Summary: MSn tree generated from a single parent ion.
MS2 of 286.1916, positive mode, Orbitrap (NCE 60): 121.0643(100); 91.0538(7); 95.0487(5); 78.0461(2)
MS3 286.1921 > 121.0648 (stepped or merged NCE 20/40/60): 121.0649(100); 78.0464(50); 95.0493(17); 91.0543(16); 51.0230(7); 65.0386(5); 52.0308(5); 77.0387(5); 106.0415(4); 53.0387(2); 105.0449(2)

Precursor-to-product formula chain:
C17H24N3O+ -(C9H15N3)-> C8H9O+
Ionization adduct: [M+H]+. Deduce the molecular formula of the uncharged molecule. C17H23N3O. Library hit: Mepyramine. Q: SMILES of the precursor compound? COc1ccc(CN(CCN(C)C)c2ccccn2)cc1.
